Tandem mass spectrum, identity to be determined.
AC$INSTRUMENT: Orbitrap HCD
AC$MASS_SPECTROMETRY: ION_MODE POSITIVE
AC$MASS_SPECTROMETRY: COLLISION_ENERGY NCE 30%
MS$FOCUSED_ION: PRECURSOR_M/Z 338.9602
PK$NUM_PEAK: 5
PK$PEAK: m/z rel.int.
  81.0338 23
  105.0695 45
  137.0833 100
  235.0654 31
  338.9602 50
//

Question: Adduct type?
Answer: [M+Na]+
Question: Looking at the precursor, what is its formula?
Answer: C10H9IN2NaO2+
Question: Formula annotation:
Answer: C10H9IN2O2
Question: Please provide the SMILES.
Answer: CCOC(=O)c1cn2cc(I)ccc2n1
